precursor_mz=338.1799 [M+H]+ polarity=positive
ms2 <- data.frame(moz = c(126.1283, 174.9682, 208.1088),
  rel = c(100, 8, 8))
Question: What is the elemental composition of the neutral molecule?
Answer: C16H21F2N5O
Question: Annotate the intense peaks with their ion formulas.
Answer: 126.1283 C8H16N+
Question: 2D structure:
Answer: O(c1ccc(-n2nnnc2CNC(C)C2CCCC2)cc1)C(F)F
Question: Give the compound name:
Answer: (1-cyclopentylethyl)({1-[4-(difluoromethoxy)phenyl]-1H-1,2,3,4-tetrazol-5-yl}methyl)amine
Question: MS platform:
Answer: Bruker timsTOF Pro 2
Question: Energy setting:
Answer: 20 eV
